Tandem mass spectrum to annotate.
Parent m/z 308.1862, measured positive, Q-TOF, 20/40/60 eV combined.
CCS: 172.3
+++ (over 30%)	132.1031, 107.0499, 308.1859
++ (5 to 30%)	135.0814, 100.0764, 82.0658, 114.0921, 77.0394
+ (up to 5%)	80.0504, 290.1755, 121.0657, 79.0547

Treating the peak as [M+H]+ leaves a neutral of 308.1862 - 1.0073 = 307.1789 Da.
There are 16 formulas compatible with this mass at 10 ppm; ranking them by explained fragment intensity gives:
C17H25NO4 +1.8 ppm, 99%
C11H26N5O3P +5.2 ppm, 63%
C10H25N7O2S -0.4 ppm, 60%
C10H22FN7O3 +6.9 ppm, 60%
C15H24F3NO2 +9.8 ppm, 60%
Preferred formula C17H25NO4 -- +1.8 ppm, RDBE 6, strongest fragment support.
Identify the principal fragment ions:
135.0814 C9H11O+, loss of C8H15NO3
132.1031 C6H14NO2+, loss of C11H12O2
107.0499 C7H7O+, loss of C10H19NO3; hydroxybenzyl
100.0764 C5H10NO+, loss of C12H16O3
82.0658 C5H8N+, loss of C12H18O4
Bond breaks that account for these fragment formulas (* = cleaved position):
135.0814 *Cc1ccc(OCC)cc1
132.1031 *N1CC(OC)CC1CO
The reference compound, CCOc1ccc(CCC(=O)N2CC(OC)CC2CO)cc1, has the formula C17H25NO4.
Note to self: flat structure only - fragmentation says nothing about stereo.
